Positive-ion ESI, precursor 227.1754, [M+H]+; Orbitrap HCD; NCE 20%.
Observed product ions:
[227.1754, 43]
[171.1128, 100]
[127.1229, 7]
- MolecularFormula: C12H22N2O2
- Assign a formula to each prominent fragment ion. 171.1128 C8H15N2O2+; 127.1229 C7H15N2+
- Any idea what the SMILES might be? CC(C)(C)OC(=O)N1CC2(CCNCC2)C1
